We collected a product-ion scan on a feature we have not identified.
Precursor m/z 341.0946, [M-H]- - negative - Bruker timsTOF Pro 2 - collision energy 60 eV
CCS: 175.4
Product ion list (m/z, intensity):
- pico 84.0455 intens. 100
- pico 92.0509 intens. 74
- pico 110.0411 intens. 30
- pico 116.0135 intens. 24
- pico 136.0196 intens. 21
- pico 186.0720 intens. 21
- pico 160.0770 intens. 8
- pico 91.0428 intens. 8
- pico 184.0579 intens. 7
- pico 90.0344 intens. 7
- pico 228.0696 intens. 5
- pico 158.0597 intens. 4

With [M-H]- as the ion type, we get M = 341.0946 + 1.0073 = 342.1019.
Of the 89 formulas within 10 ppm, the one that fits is C18H15FN2O4 (+0.9 ppm, RDBE 12).
Assign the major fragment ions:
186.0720 C12H9FN-, loss of C6H5NO4
160.0770 C10H10NO-, loss of C8H4FNO3
116.0135 C7H2NO-, loss of C11H12FNO3
110.0411 C6H5FN-, loss of C12H9NO4
92.0509 C6H6N-, loss of C12H8FNO4
91.0428 C6H5N-, loss of C12H9FNO4
84.0455 C4H6NO-, loss of C14H8FNO3
Explained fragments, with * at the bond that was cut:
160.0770 *c1cccc(NC(=O)C2CC2*)c1
110.0411 *Nc1cccc(F)c1
84.0455 *NC(=O)C1CC1*
The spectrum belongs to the C18H15FN2O4 compound O=C(O)C1CC1C(=O)Nc1cccc(C(=O)Nc2cccc(F)c2)c1.
